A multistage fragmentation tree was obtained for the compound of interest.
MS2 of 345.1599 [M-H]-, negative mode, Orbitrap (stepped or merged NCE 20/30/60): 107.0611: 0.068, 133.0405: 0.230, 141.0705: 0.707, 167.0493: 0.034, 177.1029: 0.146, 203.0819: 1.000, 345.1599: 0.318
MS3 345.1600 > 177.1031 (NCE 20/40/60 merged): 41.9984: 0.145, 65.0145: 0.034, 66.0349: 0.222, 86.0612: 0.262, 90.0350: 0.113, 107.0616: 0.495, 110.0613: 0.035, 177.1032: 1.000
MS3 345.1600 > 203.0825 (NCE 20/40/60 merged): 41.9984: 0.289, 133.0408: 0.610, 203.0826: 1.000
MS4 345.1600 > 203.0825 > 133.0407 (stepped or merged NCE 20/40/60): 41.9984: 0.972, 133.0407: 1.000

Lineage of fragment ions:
C22H21N2O2- -(C12H8O)-> C10H13N2O-
C22H21N2O2- -(C11H10)-> C11H11N2O2- -(C4H6O)-> C7H5N2O-
Formula	C22H22N2O2
Smiles	O=C(Nc1cccc(NC(=O)Cc2cccc3ccccc23)c1)C(C)C
